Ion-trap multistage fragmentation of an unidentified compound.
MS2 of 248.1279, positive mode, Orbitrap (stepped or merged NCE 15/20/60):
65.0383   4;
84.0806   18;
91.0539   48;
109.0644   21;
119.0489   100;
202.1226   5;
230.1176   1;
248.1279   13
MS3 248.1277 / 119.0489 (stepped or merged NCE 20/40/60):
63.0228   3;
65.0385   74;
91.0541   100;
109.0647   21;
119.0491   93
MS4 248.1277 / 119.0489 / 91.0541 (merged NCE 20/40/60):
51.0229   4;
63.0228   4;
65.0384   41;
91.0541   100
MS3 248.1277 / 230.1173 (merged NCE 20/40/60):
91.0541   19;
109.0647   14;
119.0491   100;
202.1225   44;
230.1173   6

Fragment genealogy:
C14H18NO3+, minus C6H11NO2 gives C8H7O+, minus CO gives C7H7+
C14H18NO3+, minus H2O gives C14H16NO2+
Ionized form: [M+H]+. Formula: C14H17NO3. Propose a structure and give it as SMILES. Cc1ccc(C(=O)N2CCCCC2C(=O)O)cc1. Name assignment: 1-(4-METHYLBENZOYL)PIPERIDINE-2-CARBOXYLIC ACID.
